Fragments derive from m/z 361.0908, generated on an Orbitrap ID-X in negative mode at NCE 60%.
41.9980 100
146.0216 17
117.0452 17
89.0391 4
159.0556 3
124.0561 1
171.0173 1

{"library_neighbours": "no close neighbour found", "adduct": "[M-H]-", "formula": "C17H13F3N4O2", "fragments": "146.0216 C6H3F3N-; 117.0452 C7H5N2-; 41.9980 CNO-", "groups": "amide; benzene ring; pyridine; trifluoromethyl", "smiles": "C(CNC(=O)c1ccnc(C(F)(F)F)c1)c1nnc(-c2ccccc2)o1"}
